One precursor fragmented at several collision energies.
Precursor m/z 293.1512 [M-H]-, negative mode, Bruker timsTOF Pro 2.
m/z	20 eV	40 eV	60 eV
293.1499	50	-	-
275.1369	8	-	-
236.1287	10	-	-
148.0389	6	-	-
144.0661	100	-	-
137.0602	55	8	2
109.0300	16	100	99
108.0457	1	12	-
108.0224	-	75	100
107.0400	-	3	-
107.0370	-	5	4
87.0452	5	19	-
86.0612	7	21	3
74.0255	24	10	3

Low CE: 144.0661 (C6H10NO3-) most intense. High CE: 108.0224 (C6H4O2-) most intense.
fragments: 236.1287 C13H18NO3-; 144.0661 C6H10NO3-; 137.0602 C8H9O2-; 109.0300 C6H5O2-; 108.0457 C6H6NO-; 108.0224 C6H4O2-; 86.0612 C4H8NO-; 74.0255 C2H4NO2-
formula: C15H22N2O4
smiles: CCOc1ccccc1OCC(=O)NCC(C)(C)C(N)=O
